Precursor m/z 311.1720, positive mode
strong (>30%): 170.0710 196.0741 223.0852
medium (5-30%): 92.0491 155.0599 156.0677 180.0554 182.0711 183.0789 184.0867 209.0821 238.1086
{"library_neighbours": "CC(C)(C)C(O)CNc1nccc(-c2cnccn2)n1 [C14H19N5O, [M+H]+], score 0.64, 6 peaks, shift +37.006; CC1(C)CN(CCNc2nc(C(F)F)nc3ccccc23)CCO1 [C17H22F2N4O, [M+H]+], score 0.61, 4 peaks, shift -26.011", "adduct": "[M+H]+", "candidate_formulas": "C14H28ClFN2S (+0.5 ppm), C11H23FN4O5 (-1.7 ppm), C15H18N8 (-2.3 ppm), C12H24F2N4OS (+2.7 ppm); 12 CHNOPSFCl formulas within 5 ppm", "formula": "C15H18N8", "rdbe": "11", "smiles": "CNc1ncc(-c2nnnn2-c2ccccc2)c(CN(C)C)n1", "instrument": "Orbitrap ID-X", "collision_energy": "NCE 60"}
